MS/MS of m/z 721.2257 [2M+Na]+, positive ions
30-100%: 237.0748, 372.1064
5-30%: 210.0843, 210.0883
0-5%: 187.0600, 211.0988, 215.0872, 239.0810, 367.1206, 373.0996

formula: C18H15N5O3
precursor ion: C36H30N10NaO6+
fragments: 372.1064 C18H15N5NaO3+; 237.0748 C11H10N4NaO+
smiles: CCn1cnnc1-c1cccc(NC(=O)c2cc(-c3ccco3)on2)c1
instrument: Bruker timsTOF Pro 2
collision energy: 60 eV
ccs: 271.1
